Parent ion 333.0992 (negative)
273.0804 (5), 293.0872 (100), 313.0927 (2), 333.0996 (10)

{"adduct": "[M-H]-", "neutral_mass": "334.1060", "formula": "C15H18ClF3N2O", "fragments": "293.0872 C15H15ClFN2O-; 273.0804 C15H14ClN2O-", "smiles": "O=C(CC1CCNCC1)NC(c1ccc(Cl)cc1)C(F)(F)F", "instrument": "Bruker timsTOF Pro 2", "collision_energy": "20 eV", "ccs": "175.8"}
